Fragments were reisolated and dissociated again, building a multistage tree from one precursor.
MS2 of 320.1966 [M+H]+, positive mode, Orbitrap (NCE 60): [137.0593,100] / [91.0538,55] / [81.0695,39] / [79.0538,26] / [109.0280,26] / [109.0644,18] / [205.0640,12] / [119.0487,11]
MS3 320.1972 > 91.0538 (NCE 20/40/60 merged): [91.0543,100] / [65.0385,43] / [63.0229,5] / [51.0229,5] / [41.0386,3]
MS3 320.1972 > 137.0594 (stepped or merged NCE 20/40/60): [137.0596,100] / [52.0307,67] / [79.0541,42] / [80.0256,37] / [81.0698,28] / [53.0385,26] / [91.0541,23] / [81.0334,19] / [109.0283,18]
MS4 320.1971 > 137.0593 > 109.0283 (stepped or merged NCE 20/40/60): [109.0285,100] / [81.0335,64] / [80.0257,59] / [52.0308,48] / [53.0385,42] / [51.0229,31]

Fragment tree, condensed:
C17H26N3O3+ -(C10H19N3O3)-> C7H7+
C17H26N3O3+ -(C9H17N3O)-> C8H9O2+ -(C2H4)-> C6H5O2+
Best-fit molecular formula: C17H25N3O3
Canonical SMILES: CCCc1occc1C(=O)N1CCC(N2CCCNC2=O)CC1
